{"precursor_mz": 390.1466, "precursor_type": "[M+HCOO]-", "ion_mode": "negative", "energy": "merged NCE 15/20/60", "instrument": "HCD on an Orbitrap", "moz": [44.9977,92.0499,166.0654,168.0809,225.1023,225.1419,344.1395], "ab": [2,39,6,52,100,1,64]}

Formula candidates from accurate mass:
C18H20FN3O3 (-1.4 ppm), C21H19N3O2 (+1.9 ppm), C13H20F5N3O2 (+2.4 ppm), C11H17F2N9O2 (+3.1 ppm), C20H24ClNO2 (-3.4 ppm); 31 CHNOPSFCl formulas within 5 ppm
Anyone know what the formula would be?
C21H19N3O2
Any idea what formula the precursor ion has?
C22H20N3O4-
MS2 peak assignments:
344.1395 C21H18N3O2-, 225.1023 C14H13N2O-, 168.0809 C12H10N-, 166.0654 C12H8N-, 92.0499 C6H6N-
In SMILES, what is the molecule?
CN(C(=O)c1cccc(NC(=O)Nc2ccccc2)c1)c1ccccc1
